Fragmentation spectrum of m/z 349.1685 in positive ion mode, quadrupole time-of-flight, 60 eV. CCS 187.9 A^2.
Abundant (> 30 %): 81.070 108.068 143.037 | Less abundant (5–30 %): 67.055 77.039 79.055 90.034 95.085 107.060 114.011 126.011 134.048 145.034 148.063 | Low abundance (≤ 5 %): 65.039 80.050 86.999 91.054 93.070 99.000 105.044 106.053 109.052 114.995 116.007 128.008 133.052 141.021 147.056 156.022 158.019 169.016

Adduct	[M+H]+
Formula	C19H25ClN2O2
Smiles	CC(=O)Nc1cc(NC(=O)CC(C2CCC2)C2CCC2)ccc1Cl
